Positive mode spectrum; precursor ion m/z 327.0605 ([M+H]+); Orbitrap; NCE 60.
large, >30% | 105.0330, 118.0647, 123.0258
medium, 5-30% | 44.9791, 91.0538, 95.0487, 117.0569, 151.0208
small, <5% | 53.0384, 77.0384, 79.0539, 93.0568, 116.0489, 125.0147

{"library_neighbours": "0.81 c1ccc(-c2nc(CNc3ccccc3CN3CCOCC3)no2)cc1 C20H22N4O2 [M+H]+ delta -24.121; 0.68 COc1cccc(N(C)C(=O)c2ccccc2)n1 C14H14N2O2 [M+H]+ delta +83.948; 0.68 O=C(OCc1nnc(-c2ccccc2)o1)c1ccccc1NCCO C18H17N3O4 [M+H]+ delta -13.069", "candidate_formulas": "C11H17Cl2FN4S (-0.9 ppm), C10H16F5O2PS (+1.1 ppm), C7H15ClF3N4O3P (+3.0 ppm), C16H16ClFO2S (-3.5 ppm), C17H14N2OS2 (-4.7 ppm); 49 CHNOPSFCl formulas within 5 ppm", "formula": "C17H14N2OS2", "fragments": "151.0208 C8H7OS+; 123.0258 C7H7S+; 105.0330 C7H5O+; 91.0538 C7H7+; 44.9791 CHS+", "smiles": "Cc1ccccc1-c1nsc(SCC(=O)c2ccccc2)n1"}
